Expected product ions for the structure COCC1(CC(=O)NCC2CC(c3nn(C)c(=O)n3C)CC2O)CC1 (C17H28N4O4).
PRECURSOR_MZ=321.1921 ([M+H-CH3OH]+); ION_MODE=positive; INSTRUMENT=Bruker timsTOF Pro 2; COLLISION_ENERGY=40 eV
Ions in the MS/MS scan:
Mass	122.060	99.007	151.012	136.088
Intensity	1.000	0.371	0.171	0.082
assignment	C7H8NO+	-	-	C7H10N3+
